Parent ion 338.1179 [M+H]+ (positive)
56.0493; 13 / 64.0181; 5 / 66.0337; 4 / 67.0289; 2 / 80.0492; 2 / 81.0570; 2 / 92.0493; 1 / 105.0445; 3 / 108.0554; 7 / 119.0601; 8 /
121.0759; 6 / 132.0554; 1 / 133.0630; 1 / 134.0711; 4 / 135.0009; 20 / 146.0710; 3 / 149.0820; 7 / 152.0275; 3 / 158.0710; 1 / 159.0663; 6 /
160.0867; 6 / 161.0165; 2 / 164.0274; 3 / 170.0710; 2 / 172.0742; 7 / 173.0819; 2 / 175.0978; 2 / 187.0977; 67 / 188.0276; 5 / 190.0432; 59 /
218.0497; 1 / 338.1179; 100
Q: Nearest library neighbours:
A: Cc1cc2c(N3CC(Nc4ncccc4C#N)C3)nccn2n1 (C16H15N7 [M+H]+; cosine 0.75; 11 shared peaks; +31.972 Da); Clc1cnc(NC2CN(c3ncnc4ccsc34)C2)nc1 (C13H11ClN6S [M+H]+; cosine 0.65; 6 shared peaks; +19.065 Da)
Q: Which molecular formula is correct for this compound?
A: C16H15N7S
Q: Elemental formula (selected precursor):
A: C16H16N7S+
Q: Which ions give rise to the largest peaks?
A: 190.0432 C9H8N3S+, 187.0977 C10H11N4+, 149.0820 C7H9N4+, 135.0009 C6H3N2S+, 56.0493 C3H6N+
Q: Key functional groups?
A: thiophene, pyrazole, pyrimidine
Q: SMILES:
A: Cc1cc(NC2CN(c3ncnc4ccsc34)C2)n2nccc2n1
Q: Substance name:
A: N-{5-methylpyrazolo[1,5-a]pyrimidin-7-yl}-1-{thieno[3,2-d]pyrimidin-4-yl}azetidin-3-amine
Q: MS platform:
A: Orbitrap ID-X, MSn scans merged into one pseudo-MS2
Q: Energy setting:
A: NCE 20/30/40/60 merged
